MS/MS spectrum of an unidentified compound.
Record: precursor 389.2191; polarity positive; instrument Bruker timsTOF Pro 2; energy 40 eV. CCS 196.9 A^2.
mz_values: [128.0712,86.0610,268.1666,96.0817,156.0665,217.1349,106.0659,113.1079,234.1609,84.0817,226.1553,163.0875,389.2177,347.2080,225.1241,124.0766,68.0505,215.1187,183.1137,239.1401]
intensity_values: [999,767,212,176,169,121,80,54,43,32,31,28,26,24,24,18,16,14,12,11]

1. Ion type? [M+H]+
2. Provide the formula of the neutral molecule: C20H28N4O4
3. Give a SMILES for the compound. N(C(=O)C1CC(O)CN1C(C)=O)C1CCN(CC(=O)Nc2ccccc2)CC1
4. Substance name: (2R,4R)-1-acetyl-4-hydroxy-N-{1-[(phenylcarbamoyl)methyl]piperidin-4-yl}pyrrolidine-2-carboxamide
